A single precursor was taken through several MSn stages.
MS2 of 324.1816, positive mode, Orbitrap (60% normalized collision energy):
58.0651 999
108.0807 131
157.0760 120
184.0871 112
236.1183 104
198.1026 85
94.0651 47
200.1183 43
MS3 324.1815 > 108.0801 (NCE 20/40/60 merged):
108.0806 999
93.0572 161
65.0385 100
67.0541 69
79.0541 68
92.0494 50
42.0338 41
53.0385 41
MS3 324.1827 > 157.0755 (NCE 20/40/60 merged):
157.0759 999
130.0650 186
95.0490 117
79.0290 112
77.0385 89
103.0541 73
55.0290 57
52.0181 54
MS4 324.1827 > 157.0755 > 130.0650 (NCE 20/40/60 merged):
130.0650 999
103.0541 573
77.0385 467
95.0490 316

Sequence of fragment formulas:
C18H22N5O+ -(C11H12N4O)-> C7H10N+
C18H22N5O+ -(C8H13N3O)-> C10H9N2+ -(CHN)-> C9H8N+
ADDUCT: [M+H]+
FORMULA: C18H21N5O
NAME: 2-[5-(6-phenylpyridazin-3-yl)-octahydropyrrolo[3,4-c]pyrrol-2-yl]acetamide
SMILES: NC(=O)CN1CC2CN(c3ccc(-c4ccccc4)nn3)CC2C1
